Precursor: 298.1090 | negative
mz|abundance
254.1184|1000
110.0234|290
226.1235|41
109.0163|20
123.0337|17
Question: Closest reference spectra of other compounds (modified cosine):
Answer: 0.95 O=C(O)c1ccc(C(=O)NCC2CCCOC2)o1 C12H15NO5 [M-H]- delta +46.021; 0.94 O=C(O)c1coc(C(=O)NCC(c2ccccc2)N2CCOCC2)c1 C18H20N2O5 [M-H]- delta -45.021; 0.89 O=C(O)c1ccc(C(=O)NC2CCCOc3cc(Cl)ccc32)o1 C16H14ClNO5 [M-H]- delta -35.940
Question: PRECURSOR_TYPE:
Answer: [M-H]-
Question: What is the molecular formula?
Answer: C17H17NO4
Question: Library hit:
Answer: 5-(2-benzylpyrrolidine-1-carbonyl)furan-2-carboxylic acid
Question: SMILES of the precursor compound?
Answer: O=C(O)c1ccc(C(=O)N2CCCC2Cc2ccccc2)o1
Question: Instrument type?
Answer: Bruker timsTOF Pro 2
Question: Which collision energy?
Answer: stepped 20/40/60 eV
Question: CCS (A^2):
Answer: 241.0
